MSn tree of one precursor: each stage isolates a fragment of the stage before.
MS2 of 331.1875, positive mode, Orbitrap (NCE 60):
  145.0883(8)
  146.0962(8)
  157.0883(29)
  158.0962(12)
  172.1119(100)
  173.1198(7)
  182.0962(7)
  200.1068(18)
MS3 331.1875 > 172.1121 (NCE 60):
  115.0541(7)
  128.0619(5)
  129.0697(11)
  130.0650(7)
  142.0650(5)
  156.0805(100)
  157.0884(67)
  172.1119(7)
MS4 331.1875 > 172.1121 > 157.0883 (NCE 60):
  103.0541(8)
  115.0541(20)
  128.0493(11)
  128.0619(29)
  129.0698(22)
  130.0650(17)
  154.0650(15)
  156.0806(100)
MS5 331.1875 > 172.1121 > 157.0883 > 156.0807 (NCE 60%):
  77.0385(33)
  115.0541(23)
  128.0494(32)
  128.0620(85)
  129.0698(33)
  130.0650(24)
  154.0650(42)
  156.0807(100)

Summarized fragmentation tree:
C16H23N6O2+ -(C4H9N5O2)-> C12H14N+ -(CH3)-> C11H11N+ -(H)-> C11H10N+
1. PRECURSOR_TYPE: [M+H]+
2. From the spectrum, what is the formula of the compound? C16H22N6O2
3. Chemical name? methyl 7,9-dimethyl-5-((2-methyl-2H-tetrazol-5-yl)amino)-2,3,4,5-tetrahydro-1H-benzo[b]azepine-1-carboxylate
4. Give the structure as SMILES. COC(=O)N1CCCC(Nc2nnn(C)n2)c2cc(C)cc(C)c21
